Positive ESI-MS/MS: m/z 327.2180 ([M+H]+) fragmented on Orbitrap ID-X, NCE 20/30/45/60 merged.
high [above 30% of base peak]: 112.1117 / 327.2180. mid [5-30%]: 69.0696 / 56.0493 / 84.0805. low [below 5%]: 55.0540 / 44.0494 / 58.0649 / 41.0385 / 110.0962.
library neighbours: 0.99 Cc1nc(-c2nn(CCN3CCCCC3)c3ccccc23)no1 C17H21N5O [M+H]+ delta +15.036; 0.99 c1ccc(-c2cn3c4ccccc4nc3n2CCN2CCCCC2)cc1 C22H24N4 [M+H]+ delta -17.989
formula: C19H26N4O
precursor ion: C19H27N4O+
fragments: 112.1117 C7H14N+, 84.0805 C5H10N+, 69.0696 C5H9+, 56.0493 C3H6N+, 55.0540 C4H7+
rdbe: 9
smiles: Cc1cccc(C)c1NC(=O)c1cnn(CCN2CCCCC2)c1
